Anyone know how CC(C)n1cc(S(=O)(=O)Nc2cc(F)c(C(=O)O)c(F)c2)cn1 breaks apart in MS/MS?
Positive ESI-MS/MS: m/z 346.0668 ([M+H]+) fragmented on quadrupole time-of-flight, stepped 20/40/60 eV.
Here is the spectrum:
strong (>30%): 130.9913 [C3H3N2O2S+] 156.0259 [C7H4F2NO+] 286.0097 [C10H6F2N3O3S+] 304.0203 [C10H8F2N3O4S+]
medium (5-30%): 101.0200 128.0310 [C6H4F2N+] 173.0293 346.0673 [C13H14F2N3O4S+]
CCS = 245.3
